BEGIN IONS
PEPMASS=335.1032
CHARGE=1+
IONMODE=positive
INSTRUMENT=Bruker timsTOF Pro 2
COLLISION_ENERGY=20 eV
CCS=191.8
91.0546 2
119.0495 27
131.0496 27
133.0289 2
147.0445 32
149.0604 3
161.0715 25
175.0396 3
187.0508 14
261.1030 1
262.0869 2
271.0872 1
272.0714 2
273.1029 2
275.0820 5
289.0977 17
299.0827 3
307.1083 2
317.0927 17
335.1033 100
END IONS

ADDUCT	[M+H]+
NEUTRAL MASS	334.0954
FORMULA	C19H14N2O4
RDBE	14
SMILES	c1ncoc1-c1cccc(NC(=O)C2Cc3ccccc3C(=O)O2)c1
